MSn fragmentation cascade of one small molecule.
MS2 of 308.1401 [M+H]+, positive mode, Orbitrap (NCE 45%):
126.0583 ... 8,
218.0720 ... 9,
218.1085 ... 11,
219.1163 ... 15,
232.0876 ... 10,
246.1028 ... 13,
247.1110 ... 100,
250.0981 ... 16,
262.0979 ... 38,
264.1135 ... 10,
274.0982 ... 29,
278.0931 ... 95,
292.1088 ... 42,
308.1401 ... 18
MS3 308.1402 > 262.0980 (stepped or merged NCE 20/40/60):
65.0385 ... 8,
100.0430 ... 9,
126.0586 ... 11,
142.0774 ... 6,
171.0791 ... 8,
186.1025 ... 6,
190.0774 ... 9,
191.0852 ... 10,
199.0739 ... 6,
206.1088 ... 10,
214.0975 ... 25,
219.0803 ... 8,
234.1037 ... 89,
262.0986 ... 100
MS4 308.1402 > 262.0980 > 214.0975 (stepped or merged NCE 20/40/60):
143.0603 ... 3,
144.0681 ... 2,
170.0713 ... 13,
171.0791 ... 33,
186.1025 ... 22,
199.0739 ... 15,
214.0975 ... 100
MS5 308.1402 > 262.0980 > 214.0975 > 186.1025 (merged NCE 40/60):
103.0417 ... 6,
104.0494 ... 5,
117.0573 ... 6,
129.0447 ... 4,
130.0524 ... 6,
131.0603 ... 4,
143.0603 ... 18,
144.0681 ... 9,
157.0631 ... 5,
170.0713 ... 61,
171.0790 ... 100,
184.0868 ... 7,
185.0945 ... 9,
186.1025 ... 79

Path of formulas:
C15H19FN3O3+ -(C2H6O)-> C13H13FN3O2+ -(CHFO)-> C12H12N3O+ -(CO)-> C11H12N3+
{"formula": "C15H18FN3O3", "smiles": "CCc1ncnc(Nc2cc(OC)c(OC)c(OC)c2)c1F"}
